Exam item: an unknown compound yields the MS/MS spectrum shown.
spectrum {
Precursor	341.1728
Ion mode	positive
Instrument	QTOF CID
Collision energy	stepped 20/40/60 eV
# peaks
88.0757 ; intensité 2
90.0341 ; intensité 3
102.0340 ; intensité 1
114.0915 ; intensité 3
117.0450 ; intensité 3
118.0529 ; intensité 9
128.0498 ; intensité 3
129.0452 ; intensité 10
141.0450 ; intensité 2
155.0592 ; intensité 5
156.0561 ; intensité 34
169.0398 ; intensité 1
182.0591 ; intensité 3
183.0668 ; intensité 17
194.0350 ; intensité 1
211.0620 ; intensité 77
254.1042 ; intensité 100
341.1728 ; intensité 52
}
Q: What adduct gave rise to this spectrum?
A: [M+H]+
Q: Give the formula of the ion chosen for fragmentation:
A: C17H21N6O2+
Q: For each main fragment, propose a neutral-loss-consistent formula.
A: 254.1042 C13H12N5O+; 211.0620 C11H7N4O+; 156.0561 C9H6N3+
Q: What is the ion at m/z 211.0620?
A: C11H7N4O+
Q: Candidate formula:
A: C17H20N6O2
Q: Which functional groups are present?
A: amide, tertiary amine, nitrile, benzene ring, morpholine, pyrazole
Q: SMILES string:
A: N#Cc1cnn(-c2ccc(C(=O)NCCN3CCOCC3)cc2)c1N
